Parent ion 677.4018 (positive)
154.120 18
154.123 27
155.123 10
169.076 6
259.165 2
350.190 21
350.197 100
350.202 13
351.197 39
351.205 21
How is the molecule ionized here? [2M+Na]+. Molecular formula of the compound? C18H25N5O. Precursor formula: C36H50N10NaO2+. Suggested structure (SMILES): Cc1cccc(C)c1-n1nnnc1CN1CCOC2CCCCC21. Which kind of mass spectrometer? Bruker timsTOF Pro 2. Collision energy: 40 eV. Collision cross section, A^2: 260.6.
